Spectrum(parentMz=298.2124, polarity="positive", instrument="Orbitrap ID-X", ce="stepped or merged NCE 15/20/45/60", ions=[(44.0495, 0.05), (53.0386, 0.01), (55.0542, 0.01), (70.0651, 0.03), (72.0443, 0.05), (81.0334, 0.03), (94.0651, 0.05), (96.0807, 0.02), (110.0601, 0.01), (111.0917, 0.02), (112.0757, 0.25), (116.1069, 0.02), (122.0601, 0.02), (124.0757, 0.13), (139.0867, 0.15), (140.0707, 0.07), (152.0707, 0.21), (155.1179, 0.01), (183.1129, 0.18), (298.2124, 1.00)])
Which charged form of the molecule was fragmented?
[M+H]+
What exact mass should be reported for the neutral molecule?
297.2052
Formula:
C15H27N3O3
Count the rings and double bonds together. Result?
4
Q: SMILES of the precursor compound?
CN1CCC(C(=O)NCCN2CCOCC2(C)C)CC1=O
Name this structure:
N-[2-(3,3-dimethylmorpholin-4-yl)ethyl]-1-methyl-2-oxopiperidine-4-carboxamide
